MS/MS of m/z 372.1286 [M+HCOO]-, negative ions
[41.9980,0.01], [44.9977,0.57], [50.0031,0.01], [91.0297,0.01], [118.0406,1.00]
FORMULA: C14H16F3N5O
PRECURSOR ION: C15H17F3N5O3-
SMILES: O=C(NC1CCN(CC(F)(F)F)CC1)c1cnn2ccncc12
INSTRUMENT: Orbitrap ID-X
COLLISION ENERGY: NCE 60
